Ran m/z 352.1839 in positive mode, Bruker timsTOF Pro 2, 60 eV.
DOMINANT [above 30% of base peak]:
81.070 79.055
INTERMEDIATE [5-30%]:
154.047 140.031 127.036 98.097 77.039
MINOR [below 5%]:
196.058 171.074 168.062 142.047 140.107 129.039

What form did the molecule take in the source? [M+H]+
Give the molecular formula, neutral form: C18H23F2N3O2
Which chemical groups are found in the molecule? amide, lactam, secondary amine, benzene ring, aryl fluoride
Structure, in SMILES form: CC(=O)NC1CCC(NC2CC(=O)N(c3c(F)cccc3F)C2)CC1
Compound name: N-(4-{[1-(2,6-difluorophenyl)-5-oxopyrrolidin-3-yl]amino}cyclohexyl)acetamide
